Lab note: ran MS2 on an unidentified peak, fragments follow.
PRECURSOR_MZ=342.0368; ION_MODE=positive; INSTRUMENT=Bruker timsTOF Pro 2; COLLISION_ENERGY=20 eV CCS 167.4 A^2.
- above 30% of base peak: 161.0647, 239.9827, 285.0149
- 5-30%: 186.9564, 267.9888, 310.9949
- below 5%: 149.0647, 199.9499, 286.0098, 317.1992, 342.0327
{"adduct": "[M+H]+", "formula": "C12H13BrFN5O", "smiles": "n1nc(CNC(=O)NC)cn1Cc1ccc(F)cc1Br"}
